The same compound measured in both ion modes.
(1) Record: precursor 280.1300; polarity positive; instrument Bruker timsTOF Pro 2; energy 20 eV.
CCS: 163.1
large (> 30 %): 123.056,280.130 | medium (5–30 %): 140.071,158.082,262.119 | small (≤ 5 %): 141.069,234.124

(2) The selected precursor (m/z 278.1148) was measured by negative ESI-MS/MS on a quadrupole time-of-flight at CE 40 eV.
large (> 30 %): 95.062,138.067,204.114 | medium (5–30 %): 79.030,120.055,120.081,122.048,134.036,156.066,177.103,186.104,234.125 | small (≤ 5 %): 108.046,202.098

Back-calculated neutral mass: 279.1227 from 280.1300 as [M+H]+; 279.1221 from 278.1148 as [M-H]-.
Q: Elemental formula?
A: C13H17N3O4
Q: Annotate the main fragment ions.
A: from the [M+H]+ precursor, 262.119 C13H16N3O3+, 158.082 C7H12NO3+, 140.071 C7H10NO2+, 123.056 C6H7N2O+
Q: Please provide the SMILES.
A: Cc1n[nH]c(C(=O)N2CC3COCC3(C(=O)O)C2)c1C
